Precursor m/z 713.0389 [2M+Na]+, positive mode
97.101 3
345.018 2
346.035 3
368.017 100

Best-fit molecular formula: C15H11N3O3S2
Instrument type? Bruker timsTOF Pro 2
Energy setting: stepped 20/40 eV
CCS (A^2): 242.8
